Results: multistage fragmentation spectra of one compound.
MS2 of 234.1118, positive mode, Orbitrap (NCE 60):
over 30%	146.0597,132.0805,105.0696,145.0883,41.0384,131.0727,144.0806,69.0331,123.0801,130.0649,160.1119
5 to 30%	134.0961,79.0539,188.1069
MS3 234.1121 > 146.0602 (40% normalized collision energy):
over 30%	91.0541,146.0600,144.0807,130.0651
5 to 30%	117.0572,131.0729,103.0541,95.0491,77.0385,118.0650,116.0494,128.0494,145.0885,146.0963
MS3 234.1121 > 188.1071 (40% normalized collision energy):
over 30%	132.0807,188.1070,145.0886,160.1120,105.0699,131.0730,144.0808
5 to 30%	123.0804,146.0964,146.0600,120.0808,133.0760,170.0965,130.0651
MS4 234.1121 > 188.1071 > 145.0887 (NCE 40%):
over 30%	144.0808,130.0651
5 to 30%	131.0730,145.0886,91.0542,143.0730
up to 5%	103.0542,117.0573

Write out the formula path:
C13H16NO3+ -(C4H8O2)-> C9H8NO+
C13H16NO3+ -(CH2O2)-> C12H14NO+ -(C2H3O)-> C10H11N+
PRECURSOR_TYPE:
[M+H]+
What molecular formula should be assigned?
C13H15NO3
Predicted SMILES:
Cc1ccc(N2CCC(C(=O)O)C2=O)cc1C
